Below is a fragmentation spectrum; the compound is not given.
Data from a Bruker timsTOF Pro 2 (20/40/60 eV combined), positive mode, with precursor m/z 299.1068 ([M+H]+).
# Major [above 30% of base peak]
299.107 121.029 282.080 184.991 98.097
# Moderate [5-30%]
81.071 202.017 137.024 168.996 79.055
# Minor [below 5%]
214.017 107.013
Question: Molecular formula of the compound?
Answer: C13H18N2O4S
Question: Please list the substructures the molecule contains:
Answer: primary amine; sulfonamide; benzene ring
Question: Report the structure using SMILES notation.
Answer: NC1CCCCC1NS(=O)(=O)c1ccc2c(c1)OCO2
